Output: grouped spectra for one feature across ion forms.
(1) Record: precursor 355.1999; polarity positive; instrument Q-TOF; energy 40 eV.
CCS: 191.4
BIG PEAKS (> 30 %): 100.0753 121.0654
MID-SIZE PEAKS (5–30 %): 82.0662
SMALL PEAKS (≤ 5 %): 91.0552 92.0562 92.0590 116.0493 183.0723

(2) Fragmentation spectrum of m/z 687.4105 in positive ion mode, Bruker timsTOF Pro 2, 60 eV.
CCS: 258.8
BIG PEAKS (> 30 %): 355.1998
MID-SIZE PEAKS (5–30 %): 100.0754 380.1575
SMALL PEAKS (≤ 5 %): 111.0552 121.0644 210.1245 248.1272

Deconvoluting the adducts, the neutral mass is 332.2107 from 355.1999 as [M+Na]+, 332.2106 from 687.4105 as [2M+Na]+.
FORMULA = C19H28N2O3
FRAGMENTS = from the [2M+Na]+ precursor, 355.1998 C19H28N2NaO3+, 121.0644 C8H9O+, 100.0754 C5H10NO+
SMILES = COc1cccc2c1CCC2NC(=O)N1CC(C)(C)OC(C)(C)C1
